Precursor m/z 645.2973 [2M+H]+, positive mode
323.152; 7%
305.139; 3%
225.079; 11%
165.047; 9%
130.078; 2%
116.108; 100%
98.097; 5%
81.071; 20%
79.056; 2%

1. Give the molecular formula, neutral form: C17H23ClN2O2
2. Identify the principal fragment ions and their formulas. 323.152 C17H24ClN2O2+; 225.079 C11H14ClN2O+; 165.047 C10H10Cl+; 116.108 C6H14NO+; 98.097 C6H12N+; 81.071 C6H9+
3. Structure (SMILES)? O=C(NC1CCC(CO)C1)NC1CC(c2cccc(Cl)c2)C1
4. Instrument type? Bruker timsTOF Pro 2
5. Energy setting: 60 eV
6. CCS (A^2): 264.6
